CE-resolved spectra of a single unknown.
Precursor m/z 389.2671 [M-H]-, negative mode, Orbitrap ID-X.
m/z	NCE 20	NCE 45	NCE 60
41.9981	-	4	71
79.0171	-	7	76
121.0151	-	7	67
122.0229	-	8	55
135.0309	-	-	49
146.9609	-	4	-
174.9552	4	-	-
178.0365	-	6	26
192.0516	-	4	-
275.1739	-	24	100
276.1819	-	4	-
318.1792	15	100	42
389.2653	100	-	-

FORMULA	C20H34N6O2
SMILES	c1(OC(C)CCC)nc(N)c2[nH]c(=O)n(CCCCCN3CCCCC3)c2n1
